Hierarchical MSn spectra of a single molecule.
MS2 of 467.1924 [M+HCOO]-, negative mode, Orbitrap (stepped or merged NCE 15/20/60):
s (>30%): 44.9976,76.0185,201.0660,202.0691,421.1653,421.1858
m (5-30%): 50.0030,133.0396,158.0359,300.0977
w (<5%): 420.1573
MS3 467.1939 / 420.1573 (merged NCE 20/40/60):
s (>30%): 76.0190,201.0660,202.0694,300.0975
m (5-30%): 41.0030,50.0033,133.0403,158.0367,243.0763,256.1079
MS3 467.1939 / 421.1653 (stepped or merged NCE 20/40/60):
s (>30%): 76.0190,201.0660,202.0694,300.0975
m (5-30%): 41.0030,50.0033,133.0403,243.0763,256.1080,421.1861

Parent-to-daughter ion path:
C24H27N4O6-, minus CH5NO gives C23H22N3O5-
C24H27N4O6-, minus CH4NO gives C23H23N3O5-
State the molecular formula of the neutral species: C23H26N4O4. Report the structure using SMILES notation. COc1ccc(-n2c(=O)n(C)c(=O)c3cc(C(=O)NC4CCCCCC4)cnc32)cc1. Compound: N-CYCLOHEPTYL-1-(4-METHOXYPHENYL)-3-METHYL-2,4-DIOXO-1H,2H,3H,4H-PYRIDO[2,3-D]PYRIMIDINE-6-CARBOXAMIDE.
